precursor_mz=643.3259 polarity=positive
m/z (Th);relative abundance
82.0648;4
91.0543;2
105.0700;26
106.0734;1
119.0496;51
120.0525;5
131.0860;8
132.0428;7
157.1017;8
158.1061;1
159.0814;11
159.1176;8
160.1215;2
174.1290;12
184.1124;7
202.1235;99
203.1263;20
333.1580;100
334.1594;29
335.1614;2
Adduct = [2M+Na]+
Formula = C19H22N2O2
Fragments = 333.1580 C19H22N2NaO2+; 202.1235 C13H16NO+; 174.1290 C12H16N+; 159.1176 C12H15+; 159.0814 C11H11O+; 157.1017 C12H13+; 131.0860 C10H11+; 105.0700 C8H9+
Rdbe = 10
Name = 1-(5-cyclopropyl-1,2-oxazole-3-carbonyl)-2-(4-methylphenyl)piperidine
Smiles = Cc1ccc(C2CCCCN2C(=O)c2cc(C3CC3)on2)cc1
Instrument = Bruker timsTOF Pro 2
Collision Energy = 60 eV
Ccs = 272.8
